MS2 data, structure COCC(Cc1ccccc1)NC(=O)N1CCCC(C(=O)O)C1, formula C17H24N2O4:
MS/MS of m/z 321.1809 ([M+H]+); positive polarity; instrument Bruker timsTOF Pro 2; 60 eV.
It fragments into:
84.0810 100 C5H10N+ | 91.0547 36 C7H7+ | 117.0705 15 C9H9+ | 115.0549 14 C9H7+ | 128.0713 6 C6H10NO2+ | 82.0650 6 C5H8N+ | 67.0546 5 C5H7+ | 112.0768 4 C6H10NO+
CCS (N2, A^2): 170.4
